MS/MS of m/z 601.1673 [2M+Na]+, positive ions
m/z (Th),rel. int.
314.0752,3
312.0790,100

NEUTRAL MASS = 289.0885
FORMULA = C14H15N3O2S
INSTRUMENT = Bruker timsTOF Pro 2
COLLISION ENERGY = stepped 20/40/60 eV
CCS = 219.8
